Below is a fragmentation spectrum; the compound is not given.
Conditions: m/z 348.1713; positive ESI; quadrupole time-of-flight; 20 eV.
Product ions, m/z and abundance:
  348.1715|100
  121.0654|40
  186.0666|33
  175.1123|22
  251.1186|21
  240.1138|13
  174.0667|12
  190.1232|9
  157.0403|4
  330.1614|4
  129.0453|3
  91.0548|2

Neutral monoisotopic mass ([M+H]+): 348.1713 - 1.0073 = 347.1640 Da
Of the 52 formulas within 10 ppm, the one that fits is C21H21N3O2 (+1.9 ppm, RDBE 13).
My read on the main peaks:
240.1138 C14H14N3O+, loss of C7H8O
186.0666 C10H8N3O+, loss of C11H14O
175.1123 C12H15O+, loss of C9H7N3O
174.0667 C9H8N3O+, loss of C12H14O
121.0654 C8H9O+, loss of C13H13N3O
Cleavage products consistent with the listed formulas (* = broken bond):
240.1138 *CC1CCCN1C(=O)c1cnc2ccccc2n1
186.0666 *CN(*)C(=O)c1cnc2ccccc2n1
175.1123 *CCCC(*)Cc1ccccc1OC
174.0667 *N(*)C(=O)c1cnc2ccccc2n1
Correct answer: COc1ccccc1CC1CCCN1C(=O)c1cnc2ccccc2n1 with formula C21H21N3O2
